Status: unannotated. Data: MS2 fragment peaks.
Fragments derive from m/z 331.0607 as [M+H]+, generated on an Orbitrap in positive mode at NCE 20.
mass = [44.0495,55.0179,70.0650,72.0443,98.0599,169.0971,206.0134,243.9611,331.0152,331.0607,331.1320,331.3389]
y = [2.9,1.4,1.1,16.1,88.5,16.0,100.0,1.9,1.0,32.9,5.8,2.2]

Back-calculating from [M+H]+, 331.0607 - 1.0073 yields a neutral mass of 330.0534 Da.
Candidate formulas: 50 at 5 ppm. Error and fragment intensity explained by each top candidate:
C9H15FN2O8S +0.3 ppm, 99%
C13H16ClN2O4P -0.6 ppm, 99%
C12H12ClFN4O4 +0.9 ppm, 99%
C14H16Cl2N2O3 -1.1 ppm, 99%
Candidate C14H16Cl2N2O3 preferred (-1.1 ppm, RDBE 7); candidates such as C9H15FN2O8S achieve the same coverage only with more heteroatom kinds.
Fragment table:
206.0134 C8H10Cl2NO+, loss of C6H7NO2
169.0971 C8H13N2O2+, loss of C6H4Cl2O
98.0599 C5H8NO+, loss of C9H9Cl2NO2
72.0443 C3H6NO+, loss of C11H11Cl2NO2
Identified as O=C1CCCC(C(=O)NCCOc2cccc(Cl)c2Cl)N1 (molecular formula C14H16Cl2N2O3).
